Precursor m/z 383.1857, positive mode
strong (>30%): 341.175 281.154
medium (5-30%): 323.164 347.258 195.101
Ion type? [M+H-2H2O]+
Candidate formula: C23H30O7
What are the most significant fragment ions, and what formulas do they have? 341.175 C21H25O4+; 323.164 C21H23O3+; 281.154 C19H21O2+; 195.101 C11H15O3+
Which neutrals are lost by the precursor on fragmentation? C2H2O (ketene) to 341.175; C2H4O2 (acetic acid) to 323.164
Groups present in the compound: ester, ketone, phenol, alcohol, methoxy, benzene ring
Top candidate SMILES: COC(=O)C1(C)CCC(=O)C2(C)c3c(O)cc(C(C)C)cc3C(O)C(OC(C)=O)C12
MS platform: Orbitrap ID-X
Collision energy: NCE 20%
